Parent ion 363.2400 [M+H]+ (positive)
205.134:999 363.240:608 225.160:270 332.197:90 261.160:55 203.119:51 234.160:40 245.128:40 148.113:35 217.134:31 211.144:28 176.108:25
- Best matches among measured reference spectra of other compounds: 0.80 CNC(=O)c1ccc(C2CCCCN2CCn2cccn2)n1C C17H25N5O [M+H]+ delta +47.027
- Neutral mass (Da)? 362.2318
- Identify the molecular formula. C19H30N4O3
- What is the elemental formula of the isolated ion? C19H31N4O3+
- Which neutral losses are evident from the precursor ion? CH5N (methylamine) to 332.197
- Which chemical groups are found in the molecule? amide, tertiary amine, piperidine, morpholine
- Structure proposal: CNC(=O)c1ccc(C2CCCCN2CCC(=O)N2CCOCC2)n1C
- Instrument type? Bruker timsTOF Pro 2
- Collision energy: 20 eV
- Collision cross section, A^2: 186.7
